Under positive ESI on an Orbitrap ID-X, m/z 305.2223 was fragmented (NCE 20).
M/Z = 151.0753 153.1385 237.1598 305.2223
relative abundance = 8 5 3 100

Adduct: [M+H]+
Candidate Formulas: C18H28N2O2 (-0.2 ppm), C13H29ClN6 (+2.6 ppm), C15H29FN2O3 (-3.9 ppm); 5 CHNOPSFCl formulas within 5 ppm
Formula: C18H28N2O2
Fragments: 237.1598 C13H21N2O2+; 153.1385 C9H17N2+; 151.0753 C9H11O2+
Rdbe: 6
Groups: methoxy, tertiary amine, benzene ring, piperazine
Smiles: COc1cc(CN2CCN(C3CCCC3)CC2)cc(OC)c1
